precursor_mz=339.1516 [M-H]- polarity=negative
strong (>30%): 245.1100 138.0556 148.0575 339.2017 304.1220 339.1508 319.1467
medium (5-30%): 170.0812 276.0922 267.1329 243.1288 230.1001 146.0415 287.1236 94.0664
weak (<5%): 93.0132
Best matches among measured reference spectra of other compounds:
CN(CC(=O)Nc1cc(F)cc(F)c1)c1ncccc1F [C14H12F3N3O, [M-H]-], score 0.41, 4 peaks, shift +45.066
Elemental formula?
C17H22F2N2O3
Major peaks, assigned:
319.1467 C17H20FN2O3-, 304.1220 C16H17FN2O3-, 245.1100 C14H14FN2O-, 170.0812 C8H12NO3-, 138.0556 C7H8NO2-
Which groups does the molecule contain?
amide; methoxy; benzene ring; aryl fluoride
Which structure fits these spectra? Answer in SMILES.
COCC(=O)NC(C(=O)NC1CC1c1c(F)cccc1F)C(C)C
Instrument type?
Bruker timsTOF Pro 2
Energy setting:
20 eV
CCS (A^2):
191.9
